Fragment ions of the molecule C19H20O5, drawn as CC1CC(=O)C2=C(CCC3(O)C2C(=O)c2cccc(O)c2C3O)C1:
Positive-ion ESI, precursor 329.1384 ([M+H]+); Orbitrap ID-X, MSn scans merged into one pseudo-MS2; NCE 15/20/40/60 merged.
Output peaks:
≤ 5 %: 149.0235 [C8H5O3+]	181.0651 [C13H9O+]	209.0601 [C14H9O2+]	210.0679 [C14H10O2+]	232.0887 [C17H12O+]	247.1120 [C18H15O+]	265.1224 [C18H17O2+]	267.1381 [C18H19O2+]. 5–30 %: 69.0335 [C4H5O+]	121.0285 [C7H5O2+]	195.0807 [C14H11O+]	223.0757 [C15H11O2+]	275.1070 [C19H15O2+]	293.1175 [C19H17O3+]	329.1388 [C19H21O5+]. > 30 %: 311.1280 [C19H19O4+].
